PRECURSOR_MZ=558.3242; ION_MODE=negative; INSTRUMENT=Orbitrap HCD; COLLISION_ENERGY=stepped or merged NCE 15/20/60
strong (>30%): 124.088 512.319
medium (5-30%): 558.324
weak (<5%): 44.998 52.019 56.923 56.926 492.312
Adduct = [M+HCOO]-
Formula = C29H41F2N5O
Groups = amide; tertiary amine; benzene ring; piperidine; pyrrolidine
Smiles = Cc1nnc(C(C)C)n1C1CC2CCC(C1)N2CCC(NC(=O)C1CCC(F)(F)CC1)c1ccccc1
Name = Maraviroc
